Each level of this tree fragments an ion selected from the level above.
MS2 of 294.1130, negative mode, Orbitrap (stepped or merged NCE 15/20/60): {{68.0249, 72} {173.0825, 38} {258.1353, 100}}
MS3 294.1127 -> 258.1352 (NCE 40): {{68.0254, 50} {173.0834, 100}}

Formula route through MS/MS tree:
C13H17ClN5O- -(ClH)-> C13H16N5O-
Which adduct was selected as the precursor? [M+Cl]-
Neutral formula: C13H17N5O
Assigned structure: c1cc(Cn2cncn2)cc(NC(=O)C(C)CN)c1
